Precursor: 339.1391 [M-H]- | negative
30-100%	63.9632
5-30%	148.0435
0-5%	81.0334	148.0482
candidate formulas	C16H24N2O4S (+2.1 ppm), C19H23F3S (-2.6 ppm), C14H27ClFN2O2P (-5.6 ppm), C9H21FN8O3S (+6.6 ppm); 60 CHNOPSFCl formulas within 10 ppm
formula	C16H24N2O4S
fragments	148.0435 C5H10NO2S-, 63.9632 O2S-
smiles	Cc1ccc(C(=O)N2CCCC(S(=O)(=O)NC3CCCC3)C2)o1
instrument	Bruker timsTOF Pro 2
collision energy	60 eV
ccs	181.9
